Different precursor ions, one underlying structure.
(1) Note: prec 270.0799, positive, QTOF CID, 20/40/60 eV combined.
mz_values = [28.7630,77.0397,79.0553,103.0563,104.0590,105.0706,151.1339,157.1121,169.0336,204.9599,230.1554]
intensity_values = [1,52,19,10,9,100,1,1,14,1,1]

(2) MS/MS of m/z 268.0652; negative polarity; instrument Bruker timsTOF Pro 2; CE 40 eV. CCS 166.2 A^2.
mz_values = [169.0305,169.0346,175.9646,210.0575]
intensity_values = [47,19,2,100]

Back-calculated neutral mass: 287.0832 from 270.0799 as [M+H-H2O]+, 287.0830 from 268.0652 as [M-H-H2O]-.
1. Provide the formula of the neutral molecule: C12H17NO5S
2. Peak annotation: from the [M-H-H2O]- precursor, 210.0575 C10H12NO2S-, 169.0346 C8H9O2S-
3. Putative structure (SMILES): CCc1ccccc1S(=O)(=O)NC(CCO)C(=O)O
